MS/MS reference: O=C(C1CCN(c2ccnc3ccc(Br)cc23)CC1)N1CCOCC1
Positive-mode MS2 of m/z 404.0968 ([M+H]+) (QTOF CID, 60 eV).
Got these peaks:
mass/charge rel. int. %
    70.0300           6
    95.0503           5
   114.0557          35
   126.0919          11
   154.1237           7
   156.0688          12
   169.0767          12
   182.1182         100
   207.9763          22
   209.1073           7
   210.1148           6
   220.9836          17
   222.9862          10
   234.9871          84
   246.9872          17
   249.0033          13
   289.0336          47
   317.0295          16
   404.0965          14
CCS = 190.2
